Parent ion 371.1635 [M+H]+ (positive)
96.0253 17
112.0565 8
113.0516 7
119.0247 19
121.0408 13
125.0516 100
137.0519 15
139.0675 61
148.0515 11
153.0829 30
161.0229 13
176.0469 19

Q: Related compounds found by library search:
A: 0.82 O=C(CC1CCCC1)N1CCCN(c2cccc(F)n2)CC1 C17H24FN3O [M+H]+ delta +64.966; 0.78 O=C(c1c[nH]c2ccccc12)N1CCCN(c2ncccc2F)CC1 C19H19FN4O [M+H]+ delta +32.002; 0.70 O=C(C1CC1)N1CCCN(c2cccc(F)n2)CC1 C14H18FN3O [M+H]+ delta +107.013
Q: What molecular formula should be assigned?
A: C18H19FN6O2
Q: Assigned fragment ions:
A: 176.0469 C8H6N3O2+, 153.0829 C8H10FN2+, 139.0675 C7H8FN2+, 137.0519 C7H6FN2+, 125.0516 C6H6FN2+, 113.0516 C5H6FN2+, 96.0253 C5H3FN+
Q: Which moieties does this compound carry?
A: methoxy; nitrile; urea; pyridine; aryl fluoride
Q: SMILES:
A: COc1ncc(NC(=O)N2CCCN(c3ncccc3F)CC2)cc1C#N
Q: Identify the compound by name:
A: N-(5-cyano-6-methoxypyridin-3-yl)-4-(3-fluoropyridin-2-yl)-1,4-diazepane-1-carboxamide
Q: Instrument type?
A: Bruker timsTOF Pro 2
Q: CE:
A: 60 eV
Q: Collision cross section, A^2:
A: 182.5
